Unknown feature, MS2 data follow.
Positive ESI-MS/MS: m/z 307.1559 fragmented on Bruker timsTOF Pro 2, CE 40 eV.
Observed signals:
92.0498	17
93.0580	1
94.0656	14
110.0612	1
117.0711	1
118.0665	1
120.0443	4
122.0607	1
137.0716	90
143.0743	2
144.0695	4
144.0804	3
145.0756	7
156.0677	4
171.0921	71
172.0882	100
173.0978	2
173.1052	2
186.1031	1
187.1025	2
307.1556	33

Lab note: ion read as [M+H]+, so M = 307.1559 - 1.0073 = 306.1486 Da.
28 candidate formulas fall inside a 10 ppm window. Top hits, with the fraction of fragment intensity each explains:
C18H18N4O +1.8 ppm, 99%
C15H19FN4O2 -1.9 ppm, 100%
C8H19FN10S -4.1 ppm, 100%
C15H22N4OS -9.2 ppm, 100%
Result: C18H18N4O (+1.8 ppm, RDBE 12). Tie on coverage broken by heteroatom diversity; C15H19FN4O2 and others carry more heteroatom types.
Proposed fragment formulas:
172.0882 C10H10N3+, loss of C8H9NO
171.0921 C11H11N2+, loss of C7H8N2O
145.0756 C9H9N2+, loss of C9H10N2O
137.0716 C7H9N2O+, loss of C11H10N2
120.0443 C7H6NO+, loss of C11H13N3
94.0656 C6H8N+, loss of C12H11N3O
92.0498 C6H6N+, loss of C12H13N3O
Putative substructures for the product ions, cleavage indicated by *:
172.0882 *NC(*)c1ccc(-n2ccnc2)cc1
171.0921 *C(C)c1ccc(-n2ccnc2)cc1
145.0756 *c1ccc(-n2ccnc2)cc1
137.0716 *NC(=O)c1ccc(C)nc1
Formula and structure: C18H18N4O; c1cc(C)ncc1C(=O)NC(C)c1ccc(-n2ccnc2)cc1
